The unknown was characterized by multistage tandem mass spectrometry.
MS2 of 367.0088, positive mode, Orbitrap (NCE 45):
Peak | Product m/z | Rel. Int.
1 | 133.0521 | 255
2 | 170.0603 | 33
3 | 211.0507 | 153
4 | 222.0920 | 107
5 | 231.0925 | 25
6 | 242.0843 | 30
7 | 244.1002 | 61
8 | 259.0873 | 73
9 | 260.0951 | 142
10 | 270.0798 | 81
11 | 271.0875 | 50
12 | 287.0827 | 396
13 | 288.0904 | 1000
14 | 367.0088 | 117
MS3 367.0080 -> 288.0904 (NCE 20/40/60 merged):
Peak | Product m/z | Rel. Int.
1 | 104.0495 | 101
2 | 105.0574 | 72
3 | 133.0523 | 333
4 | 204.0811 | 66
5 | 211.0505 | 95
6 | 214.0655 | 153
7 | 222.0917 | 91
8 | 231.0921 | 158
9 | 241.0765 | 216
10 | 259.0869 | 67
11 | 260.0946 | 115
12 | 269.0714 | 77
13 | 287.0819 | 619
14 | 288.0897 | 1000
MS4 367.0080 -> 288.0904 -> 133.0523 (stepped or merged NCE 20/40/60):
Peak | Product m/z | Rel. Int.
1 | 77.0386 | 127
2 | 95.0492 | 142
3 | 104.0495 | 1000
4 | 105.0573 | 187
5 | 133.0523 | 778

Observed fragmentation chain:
C18H12BrN2O2+ -(Br)-> C18H12N2O2+
Question: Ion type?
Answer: [M+H]+
Question: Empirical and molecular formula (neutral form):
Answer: C18H11BrN2O2
Question: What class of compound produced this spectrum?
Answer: Phenylpyridines
Question: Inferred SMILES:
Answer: N#Cc1c(-c2ccccc2)cc(-c2cc(Br)ccc2O)[nH]c1=O
Question: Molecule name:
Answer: TCS PIM-1 1
